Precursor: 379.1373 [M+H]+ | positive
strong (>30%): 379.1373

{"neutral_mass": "378.1304", "formula": "C18H17F3N4O2", "instrument": "Orbitrap ID-X", "collision_energy": "NCE 20%"}
